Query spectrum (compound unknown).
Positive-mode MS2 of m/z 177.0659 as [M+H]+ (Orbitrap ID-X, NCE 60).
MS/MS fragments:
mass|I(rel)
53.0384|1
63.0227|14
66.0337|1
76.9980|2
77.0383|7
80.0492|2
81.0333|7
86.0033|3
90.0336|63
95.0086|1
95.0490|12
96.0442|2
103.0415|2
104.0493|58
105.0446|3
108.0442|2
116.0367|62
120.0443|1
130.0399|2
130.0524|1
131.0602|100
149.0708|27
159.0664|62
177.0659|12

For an [M+H]+ ion, the uncharged species has mass 177.0659 - 1.0073 = 176.0586 Da.
Only C9H8N2O2 satisfies the 5 ppm criterion, deviating by +0.3 ppm (RDBE 7).
Sub-formulas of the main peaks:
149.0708 C8H9N2O+, loss of carbon monoxide (CO)
131.0602 C8H7N2+, loss of formic acid (or H2O + CO) (CH2O2)
116.0367 C7H4N2+, loss of C2H5O2
77.0383 C6H5+, loss of C3H4N2O2; phenyl
Structural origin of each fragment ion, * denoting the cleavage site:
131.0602 *c1cccc2c1ncn2C
116.0367 *c1cccc2c1ncn2*
The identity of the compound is Cn1cnc2c(C(=O)O)cccc21, formula C9H8N2O2.
